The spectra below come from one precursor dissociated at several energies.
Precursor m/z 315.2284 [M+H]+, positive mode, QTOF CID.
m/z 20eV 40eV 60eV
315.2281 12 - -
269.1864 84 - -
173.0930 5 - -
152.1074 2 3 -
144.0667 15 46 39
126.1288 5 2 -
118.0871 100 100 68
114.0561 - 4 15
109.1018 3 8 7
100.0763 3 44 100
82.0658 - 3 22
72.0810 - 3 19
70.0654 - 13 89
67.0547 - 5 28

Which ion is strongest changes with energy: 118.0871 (C5H12NO2+) at the low end, 100.0763 (C5H10NO+) at the high end.
1. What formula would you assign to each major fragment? 269.1864 C14H25N2O3+; 144.0667 C6H10NO3+; 118.0871 C5H12NO2+; 114.0561 C5H8NO2+; 100.0763 C5H10NO+; 82.0658 C5H8N+; 72.0810 C4H10N+; 70.0654 C4H8N+
2. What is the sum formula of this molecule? C16H30N2O4
3. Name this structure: (3R)-N-(3-cyclopentyl-3-ethoxypropyl)-3-(hydroxymethyl)morpholine-4-carboxamide
4. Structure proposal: CCOC(CCNC(=O)N1CCOCC1CO)C1CCCC1
